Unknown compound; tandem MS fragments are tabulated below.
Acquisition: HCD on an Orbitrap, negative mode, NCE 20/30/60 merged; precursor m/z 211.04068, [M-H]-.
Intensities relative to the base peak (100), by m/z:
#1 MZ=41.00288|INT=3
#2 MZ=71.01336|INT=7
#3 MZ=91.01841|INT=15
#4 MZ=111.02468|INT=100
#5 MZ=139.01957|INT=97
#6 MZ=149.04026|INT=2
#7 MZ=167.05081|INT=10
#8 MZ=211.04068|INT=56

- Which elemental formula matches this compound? C10H9FO4
- SMILES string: O=C(O)C1CC(O)c2cc(F)ccc2O1
